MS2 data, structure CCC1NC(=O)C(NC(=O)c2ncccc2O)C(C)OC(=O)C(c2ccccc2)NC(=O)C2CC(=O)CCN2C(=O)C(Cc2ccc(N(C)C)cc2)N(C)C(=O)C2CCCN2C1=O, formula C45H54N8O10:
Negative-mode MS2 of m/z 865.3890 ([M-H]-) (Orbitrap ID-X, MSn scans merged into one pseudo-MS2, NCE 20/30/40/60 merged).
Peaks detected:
<pre>
productMz: 40.0191 rel: 2
productMz: 41.9984 rel: 3 ion: CNO-
productMz: 66.0348 rel: 20 ion: C4H4N-
productMz: 81.0345 rel: 6
productMz: 93.0220 rel: 4 ion: C5H3NO-
productMz: 94.0298 rel: 100 ion: C5H4NO-
productMz: 177.0667 rel: 47
productMz: 214.0868 rel: 5
</pre>
